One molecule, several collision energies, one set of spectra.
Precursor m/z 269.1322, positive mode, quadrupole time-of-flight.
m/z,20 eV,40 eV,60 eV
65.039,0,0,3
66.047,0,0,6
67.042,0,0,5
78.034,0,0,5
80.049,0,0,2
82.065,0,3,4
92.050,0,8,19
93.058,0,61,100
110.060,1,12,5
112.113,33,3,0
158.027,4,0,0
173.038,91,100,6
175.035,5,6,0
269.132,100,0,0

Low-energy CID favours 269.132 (C13H21N2O2S+), whereas high-energy CID favours 93.058 (C6H7N+).
adduct	[M+H]+
fragments	173.038 C6H9N2O2S+; 112.113 C7H14N+; 93.058 C6H7N+; 92.050 C6H6N+
formula	C13H20N2O2S
name	N-(2-ethylcyclopentyl)-6-methylpyridine-3-sulfonamide
smiles	c1cc(S(=O)(=O)NC2CCCC2CC)cnc1C
